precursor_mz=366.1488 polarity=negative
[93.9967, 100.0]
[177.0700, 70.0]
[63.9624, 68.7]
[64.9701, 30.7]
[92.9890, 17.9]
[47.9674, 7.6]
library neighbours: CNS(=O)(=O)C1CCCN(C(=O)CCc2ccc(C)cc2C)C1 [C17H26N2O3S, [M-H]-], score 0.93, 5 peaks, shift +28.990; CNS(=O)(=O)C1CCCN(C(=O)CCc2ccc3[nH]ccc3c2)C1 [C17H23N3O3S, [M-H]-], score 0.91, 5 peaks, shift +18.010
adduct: [M-H]-
candidate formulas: C17H25N3O4S (-1.4 ppm), C17H22F5NO2 (-2.7 ppm), C25H21NO2 (-3.1 ppm), C17H28ClF2NOS (+3.4 ppm); 36 CHNOPSFCl formulas within 5 ppm
formula: C17H25N3O4S
smiles: CNS(=O)(=O)C1CCN(C(=O)NC2COc3c(C)cccc3C2)CC1
instrument: Orbitrap ID-X, MSn scans merged into one pseudo-MS2
collision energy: stepped or merged NCE 15/20/40/60
